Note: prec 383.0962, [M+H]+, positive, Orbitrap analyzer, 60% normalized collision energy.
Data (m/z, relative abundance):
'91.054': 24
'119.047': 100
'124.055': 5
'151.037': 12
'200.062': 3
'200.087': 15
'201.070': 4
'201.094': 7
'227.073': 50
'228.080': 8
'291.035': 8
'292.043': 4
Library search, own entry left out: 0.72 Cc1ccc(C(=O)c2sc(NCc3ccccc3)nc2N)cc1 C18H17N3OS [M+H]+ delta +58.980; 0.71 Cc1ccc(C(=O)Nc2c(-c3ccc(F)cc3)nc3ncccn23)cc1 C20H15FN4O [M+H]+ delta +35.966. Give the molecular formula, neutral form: C19H15FN4O2S. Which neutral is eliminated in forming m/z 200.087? C6H5N3O2S. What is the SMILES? O=S(=O)(c1ccc2nncn2c1)N(Cc1ccccc1)c1cccc(F)c1. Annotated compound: N-BENZYL-N-(3-FLUOROPHENYL)-[1,2,4]TRIAZOLO[4,3-A]PYRIDINE-6-SULFONAMIDE.
